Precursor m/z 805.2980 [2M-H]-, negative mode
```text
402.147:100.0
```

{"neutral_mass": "403.1532", "formula": "C23H21N3O4", "precursor_ion": "C46H41N6O8-", "rdbe": "15", "instrument": "Bruker timsTOF Pro 2", "collision_energy": "20 eV", "ccs": "275.5"}
